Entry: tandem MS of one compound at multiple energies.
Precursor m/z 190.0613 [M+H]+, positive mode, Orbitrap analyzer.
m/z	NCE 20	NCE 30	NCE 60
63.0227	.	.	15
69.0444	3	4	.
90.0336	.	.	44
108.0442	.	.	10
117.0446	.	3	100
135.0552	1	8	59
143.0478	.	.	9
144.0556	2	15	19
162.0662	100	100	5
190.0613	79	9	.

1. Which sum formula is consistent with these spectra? C9H7N3O2
2. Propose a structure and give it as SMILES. O=C(O)c1cccc(-n2cccn2)n1
